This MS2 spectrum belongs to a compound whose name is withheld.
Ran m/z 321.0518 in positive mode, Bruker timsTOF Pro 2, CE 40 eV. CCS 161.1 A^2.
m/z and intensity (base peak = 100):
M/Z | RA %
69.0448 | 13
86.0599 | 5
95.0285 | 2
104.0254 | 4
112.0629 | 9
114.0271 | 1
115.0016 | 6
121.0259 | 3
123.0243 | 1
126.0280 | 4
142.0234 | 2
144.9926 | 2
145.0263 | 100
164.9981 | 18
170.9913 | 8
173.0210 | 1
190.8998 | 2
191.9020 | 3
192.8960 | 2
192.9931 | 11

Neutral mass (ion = [M+H]+): 321.0518 - 1.0073 = 320.0445 Da.
Of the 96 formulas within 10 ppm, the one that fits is C12H11F3N2O3S (+0.9 ppm, RDBE 7).
Diagnostic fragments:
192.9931 C7H4F3OS+, loss of C5H8N2O2
170.9913 C7H4FO2S+, loss of C5H8F2N2O
164.9981 C6H4F3S+, loss of C6H8N2O3
145.0263 C7H4F3+, loss of C5H8N2O3S
126.0280 C7H4F2+, loss of C5H8FN2O3S
112.0629 C5H8N2O+, loss of C7H4F3O2S
69.0448 C3H5N2+, loss of C9H7F3O3S
Which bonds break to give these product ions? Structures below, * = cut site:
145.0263 *c1ccccc1C(F)(F)F
112.0629 *Nc1c(C)noc1C
With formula C12H11F3N2O3S, the structure that explains the spectrum is Cc1noc(C)c1NS(=O)(=O)c1ccccc1C(F)(F)F.
